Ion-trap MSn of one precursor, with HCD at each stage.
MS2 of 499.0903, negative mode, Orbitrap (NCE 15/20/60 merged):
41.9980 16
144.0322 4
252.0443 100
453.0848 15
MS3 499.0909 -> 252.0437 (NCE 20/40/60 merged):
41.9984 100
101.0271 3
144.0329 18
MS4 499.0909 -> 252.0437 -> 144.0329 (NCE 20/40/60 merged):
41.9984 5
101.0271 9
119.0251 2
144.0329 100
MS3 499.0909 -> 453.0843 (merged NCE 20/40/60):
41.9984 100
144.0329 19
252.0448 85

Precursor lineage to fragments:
C20H18F3N4O6S- -(CH2O2)-> C19H16F3N4O4S-
Adduct	[M+HCOO]-
Formula	C19H17F3N4O4S
Smiles	CN(C)S(=O)(=O)c1ccc(-c2nnc(C(=O)NCc3ccc(C(F)(F)F)cc3)o2)cc1
Name	5-[4-(DIMETHYLSULFAMOYL)PHENYL]-N-{[4-(TRIFLUOROMETHYL)PHENYL]METHYL}-1,3,4-OXADIAZOLE-2-CARBOXAMIDE
